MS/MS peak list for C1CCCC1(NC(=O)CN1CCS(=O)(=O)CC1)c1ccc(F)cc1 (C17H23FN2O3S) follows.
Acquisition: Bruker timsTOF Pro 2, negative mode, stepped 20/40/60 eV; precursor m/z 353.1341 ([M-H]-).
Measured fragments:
235.126/100;
353.135/56;
261.143/55;
289.173/33;
78.986/7;
139.088/7;
247.126/7;
204.083/4;
139.091/2;
95.029/2;
95.032/2
